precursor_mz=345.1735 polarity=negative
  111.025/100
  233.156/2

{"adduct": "[M-H]-", "formula": "C18H23FN4O2", "precursor_ion": "C18H22FN4O2-", "smiles": "COC1CC(c2nc(C3CC3)n[nH]2)N(CCOc2ccccc2F)C1", "instrument": "Bruker timsTOF Pro 2", "collision_energy": "20 eV", "ccs": "196.6"}
